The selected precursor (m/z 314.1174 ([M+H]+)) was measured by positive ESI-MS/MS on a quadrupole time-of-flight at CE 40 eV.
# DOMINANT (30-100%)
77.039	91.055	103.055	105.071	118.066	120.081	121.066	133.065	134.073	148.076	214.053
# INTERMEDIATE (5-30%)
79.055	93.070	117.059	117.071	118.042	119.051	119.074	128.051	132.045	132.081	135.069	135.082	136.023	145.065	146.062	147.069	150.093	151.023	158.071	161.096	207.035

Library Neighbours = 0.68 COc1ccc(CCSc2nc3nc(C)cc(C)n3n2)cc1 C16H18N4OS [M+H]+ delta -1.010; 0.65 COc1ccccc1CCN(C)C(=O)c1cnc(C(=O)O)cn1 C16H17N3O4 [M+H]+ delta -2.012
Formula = C13H19N3O4S
Groups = methoxy; sulfonamide; urea; benzene ring
Smiles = C=CCNC(=O)NCCc1ccc(OC)c(S(N)(=O)=O)c1
